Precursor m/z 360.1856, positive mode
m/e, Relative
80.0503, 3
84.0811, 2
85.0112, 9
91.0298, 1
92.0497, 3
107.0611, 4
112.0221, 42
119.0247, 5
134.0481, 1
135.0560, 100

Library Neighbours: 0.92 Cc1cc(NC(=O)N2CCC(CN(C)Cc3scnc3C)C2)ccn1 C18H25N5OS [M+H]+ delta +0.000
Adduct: [M+H]+
Formula: C18H25N5OS
Fragments: 135.0560 C7H7N2O+; 119.0247 C6H3N2O+; 112.0221 C5H6NS+; 107.0611 C6H7N2+; 80.0503 C5H6N+
Groups: tertiary amine; urea; pyridine; pyrrolidine; thiazole
Smiles: Cc1ccc(NC(=O)N2CCC(CN(C)Cc3scnc3C)C2)cn1
Instrument: Bruker timsTOF Pro 2
Collision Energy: 60 eV
Ccs: 182.7
